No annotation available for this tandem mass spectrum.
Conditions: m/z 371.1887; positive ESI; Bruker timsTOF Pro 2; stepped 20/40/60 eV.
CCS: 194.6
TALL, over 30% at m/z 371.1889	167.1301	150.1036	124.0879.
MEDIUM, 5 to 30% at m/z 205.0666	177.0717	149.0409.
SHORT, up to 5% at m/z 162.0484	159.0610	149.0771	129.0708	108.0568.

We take [M+H]+, so the intact neutral weighs 371.1887 - 1.0073 = 370.1814 Da.
Taking C20H23FN4O2 from the 65 candidates at 10 ppm (+2.5 ppm error, RDBE 11).
Annotated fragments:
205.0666 C12H10FO2+, loss of C8H14N4
177.0717 C11H10FO+, loss of C9H14N4O
149.0409 C9H6FO+, loss of C11H18N4O
Confirmed: CC(NC(=O)C1CC12CCOc1ccc(F)cc12)c1nnc2n1CCCC2 (C20H23FN4O2).
